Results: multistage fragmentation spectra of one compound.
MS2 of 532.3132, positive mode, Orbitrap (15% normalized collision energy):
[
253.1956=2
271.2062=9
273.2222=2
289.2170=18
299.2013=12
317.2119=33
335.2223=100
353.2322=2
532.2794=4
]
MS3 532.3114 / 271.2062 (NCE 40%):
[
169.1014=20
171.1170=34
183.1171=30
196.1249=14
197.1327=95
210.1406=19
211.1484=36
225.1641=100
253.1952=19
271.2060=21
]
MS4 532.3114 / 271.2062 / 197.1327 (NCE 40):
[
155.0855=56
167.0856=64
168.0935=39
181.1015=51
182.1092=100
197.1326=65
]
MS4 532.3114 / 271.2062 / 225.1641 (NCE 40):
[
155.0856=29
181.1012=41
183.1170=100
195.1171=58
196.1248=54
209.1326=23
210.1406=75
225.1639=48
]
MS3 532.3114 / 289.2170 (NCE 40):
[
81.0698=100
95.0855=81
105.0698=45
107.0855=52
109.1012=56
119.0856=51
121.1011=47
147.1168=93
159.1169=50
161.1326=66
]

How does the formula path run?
C26H46NO10+, minus C7H19NO9 gives C19H27O+, minus C4H10O gives C15H17+
C26H46NO10+, minus C7H19NO9 gives C19H27O+, minus C2H6O gives C17H21+
C26H46NO10+, minus C7H17NO8 gives C19H29O2+
1. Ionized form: [M+NH4]+
2. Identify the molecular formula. C26H42O10
3. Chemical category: Lipids and lipid-like molecules > Fatty Acyls > Fatty acyl glycosides
4. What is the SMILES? CC1(CCOC2OC(CO)C(O)C(O)C2O)CCC23OC2(C1)C(O)CC1C(C)(C(=O)O)CCCC13C
